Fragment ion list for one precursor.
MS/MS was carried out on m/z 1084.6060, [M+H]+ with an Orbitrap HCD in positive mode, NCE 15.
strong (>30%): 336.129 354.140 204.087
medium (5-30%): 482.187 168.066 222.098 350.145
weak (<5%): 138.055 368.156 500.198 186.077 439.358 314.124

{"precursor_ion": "C55H90NO20+", "formula": "C55H89NO20", "groups": "ester; amide; alcohol; glycoside", "smiles": "CC(=O)NC1C(OC2CCC3(C)C(CCC4(C)C3CC=C3C5CC(C)(C)CCC5(C(=O)OC5OCC(O)C(O)C5O)CCC34C)C2(C)C)OC(COC2OC(C)C(O)C(OC3OC(C)C(O)C(O)C3O)C2O)C(O)C1O"}
